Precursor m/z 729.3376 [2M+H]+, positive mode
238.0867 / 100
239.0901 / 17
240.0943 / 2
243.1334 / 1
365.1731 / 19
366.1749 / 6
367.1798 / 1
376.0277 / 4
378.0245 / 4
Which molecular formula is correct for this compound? C19H20N6O2
Main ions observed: 365.1731 C19H21N6O2+; 238.0867 C15H12NO2+
Tentative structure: Cc1ccc(C(=O)NC(C)c2nnnn2C)cc1NC(=O)c1ccccc1
Which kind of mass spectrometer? Bruker timsTOF Pro 2
Which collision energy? 40 eV
CCS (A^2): 259.5
